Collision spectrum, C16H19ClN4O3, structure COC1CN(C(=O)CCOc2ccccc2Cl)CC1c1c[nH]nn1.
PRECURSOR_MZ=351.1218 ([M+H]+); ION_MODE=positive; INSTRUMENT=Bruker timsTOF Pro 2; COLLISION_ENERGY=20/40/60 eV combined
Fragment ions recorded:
77.039/18 C6H5+
80.050/66 C5H6N+
82.065/23 C5H8N+
92.050/48 C6H6N+
97.053/7
100.039/7 C4H6NO2+
109.076/59
111.000/20 C6H4Cl+
112.076/40 C6H10NO+
113.015/19 C6H6Cl+
124.076/40 C7H10NO+
137.083/34 C6H9N4+
141.011/38 C7H6ClO+
169.109/100 C7H13N4O+
183.022/12 C9H8ClO2+
223.119/30 C10H15N4O2+
291.089/8
351.122/90 C16H20ClN4O3+
